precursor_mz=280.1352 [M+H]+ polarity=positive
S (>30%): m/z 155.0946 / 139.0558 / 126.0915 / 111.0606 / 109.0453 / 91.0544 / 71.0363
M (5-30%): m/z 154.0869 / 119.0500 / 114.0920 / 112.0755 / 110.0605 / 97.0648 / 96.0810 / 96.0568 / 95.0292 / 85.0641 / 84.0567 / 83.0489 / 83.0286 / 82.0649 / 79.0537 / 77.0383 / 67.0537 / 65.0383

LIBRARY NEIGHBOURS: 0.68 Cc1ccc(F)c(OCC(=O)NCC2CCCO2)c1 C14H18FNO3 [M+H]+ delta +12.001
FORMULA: C15H18FNO3
RDBE: 7
NAME: 2-(2-fluoro-5-methylphenoxy)-1-{6-oxa-2-azaspiro[3.4]octan-2-yl}ethan-1-one
SMILES: Cc1ccc(F)c(OCC(=O)N2CC3(CCOC3)C2)c1
INSTRUMENT: Bruker timsTOF Pro 2
COLLISION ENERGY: 40 eV
CCS: 167.2
